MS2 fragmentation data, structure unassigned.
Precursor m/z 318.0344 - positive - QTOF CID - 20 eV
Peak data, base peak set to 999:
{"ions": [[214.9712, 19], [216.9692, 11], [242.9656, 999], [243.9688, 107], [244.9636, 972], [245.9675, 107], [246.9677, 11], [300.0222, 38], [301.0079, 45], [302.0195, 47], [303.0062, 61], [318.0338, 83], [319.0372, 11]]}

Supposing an [M+H]+ ion, M works out to 318.0344 - 1.0073 = 317.0271 Da.
The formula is C12H16BrNO4 (+2.7 ppm, RDBE 5).
Breaking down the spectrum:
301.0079 C12H14BrO4+, loss of ammonia (H3N)
300.0222 C12H15BrNO3+, loss of water (H2O)
242.9656 C9H8BrO3+, loss of C3H9NO
Annotated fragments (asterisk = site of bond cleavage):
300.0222 *CCCNC(=O)c1cc(OC)c(Br)c(OC)c1
242.9656 *C(=O)c1cc(OC)c(Br)c(OC)c1
Annotation: COc1cc(C(=O)NCCCO)cc(OC)c1Br, C12H16BrNO4
